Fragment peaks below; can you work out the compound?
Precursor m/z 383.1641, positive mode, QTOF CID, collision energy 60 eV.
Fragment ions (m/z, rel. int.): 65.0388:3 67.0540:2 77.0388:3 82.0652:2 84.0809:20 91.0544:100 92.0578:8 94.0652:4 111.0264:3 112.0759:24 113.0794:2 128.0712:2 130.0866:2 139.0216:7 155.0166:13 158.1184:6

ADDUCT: [M+H]+
FORMULA: C18H26N2O5S
GROUPS: ester; amide; sulfonamide; benzene ring; piperidine
SMILES: N(CCC(=O)N1CCC(C(=O)OCC)CC1)S(=O)(=O)c1ccc(C)cc1
